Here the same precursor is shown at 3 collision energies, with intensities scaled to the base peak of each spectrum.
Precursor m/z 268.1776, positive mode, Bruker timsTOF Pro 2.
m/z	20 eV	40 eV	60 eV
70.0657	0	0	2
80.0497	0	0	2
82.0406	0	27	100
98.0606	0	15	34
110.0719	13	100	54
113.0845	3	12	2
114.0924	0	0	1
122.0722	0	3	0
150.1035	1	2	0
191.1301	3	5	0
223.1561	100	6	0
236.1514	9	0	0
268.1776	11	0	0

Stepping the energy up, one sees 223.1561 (C11H19N4O+) lose its lead to 82.0406 (C3H4N3+).
ADDUCT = [M+H]+
FRAGMENTS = 223.1561 C11H19N4O+, 110.0719 C5H8N3+, 98.0606 C5H8NO+, 82.0406 C3H4N3+
FORMULA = C12H21N5O2
SMILES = CCn1ncc(CN2CCCC2(COC)C(N)=O)n1
